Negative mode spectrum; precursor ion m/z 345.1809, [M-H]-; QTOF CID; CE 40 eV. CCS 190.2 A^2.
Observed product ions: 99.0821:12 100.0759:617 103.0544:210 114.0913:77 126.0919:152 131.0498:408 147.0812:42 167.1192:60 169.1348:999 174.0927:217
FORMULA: C19H26N2O4
SMILES: C1CN(C(=O)CCc2ccccc2C(=O)O)CCN1C(=O)C(C)(C)C
